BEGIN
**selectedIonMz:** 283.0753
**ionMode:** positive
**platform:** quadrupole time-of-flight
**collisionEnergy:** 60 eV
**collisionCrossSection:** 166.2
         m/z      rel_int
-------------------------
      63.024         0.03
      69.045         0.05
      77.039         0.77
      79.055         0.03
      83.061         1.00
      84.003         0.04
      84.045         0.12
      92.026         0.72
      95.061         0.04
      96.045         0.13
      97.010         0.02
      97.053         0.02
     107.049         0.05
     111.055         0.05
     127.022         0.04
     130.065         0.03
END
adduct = [M+H]+
fragments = 111.055 C5H7N2O+; 107.049 C7H7O+; 96.045 C5H6NO+; 92.026 C6H4O+; 84.045 C4H6NO+; 83.061 C4H7N2+; 77.039 C6H5+; 69.045 C3H5N2+
diagnostic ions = 77.039 = phenyl
formula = C12H14N2O4S
smiles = COc1cccc(S(=O)(=O)NCc2ocnc2C)c1
